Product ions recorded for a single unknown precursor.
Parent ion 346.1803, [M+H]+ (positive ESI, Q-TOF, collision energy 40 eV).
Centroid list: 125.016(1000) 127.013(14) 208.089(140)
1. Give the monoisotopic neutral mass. 345.1720
2. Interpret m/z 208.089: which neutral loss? C6H10N4
3. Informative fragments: 125.016 = chlorobenzyl
4. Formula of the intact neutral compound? C18H24ClN5
5. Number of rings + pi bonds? 9
6. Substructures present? secondary amine; tertiary amine; benzene ring; piperidine; aryl chloride
7. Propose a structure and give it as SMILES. Clc1ccc(CN2CCC(NC3CCc4ncnn4C3)CC2)cc1
8. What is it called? 1-[(4-chlorophenyl)methyl]-N-{5H,6H,7H,8H-[1,2,4]triazolo[1,5-a]pyridin-6-yl}piperidin-4-amine
